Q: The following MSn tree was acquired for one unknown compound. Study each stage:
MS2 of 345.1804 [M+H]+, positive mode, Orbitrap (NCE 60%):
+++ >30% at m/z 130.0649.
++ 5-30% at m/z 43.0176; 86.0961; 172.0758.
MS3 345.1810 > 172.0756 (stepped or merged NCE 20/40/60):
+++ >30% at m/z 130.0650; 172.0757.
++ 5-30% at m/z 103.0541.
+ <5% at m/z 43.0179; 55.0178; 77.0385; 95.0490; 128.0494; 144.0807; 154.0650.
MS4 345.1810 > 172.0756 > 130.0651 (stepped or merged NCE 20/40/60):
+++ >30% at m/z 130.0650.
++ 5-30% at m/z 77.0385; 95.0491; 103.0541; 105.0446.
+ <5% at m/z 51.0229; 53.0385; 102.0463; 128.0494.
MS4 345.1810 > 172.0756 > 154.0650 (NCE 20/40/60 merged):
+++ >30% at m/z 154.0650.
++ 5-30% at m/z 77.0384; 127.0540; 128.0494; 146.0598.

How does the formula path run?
C19H25N2O4+ -(C8H15NO3)-> C11H10NO+ -(C2H2O)-> C9H8N+
C19H25N2O4+ -(C8H15NO3)-> C11H10NO+ -(H2O)-> C11H8N+
1. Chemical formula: C19H24N2O4
2. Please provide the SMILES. OC(=O)C(CC(C)C)NC(=O)CCn1cc(C(C)=O)c2ccccc21
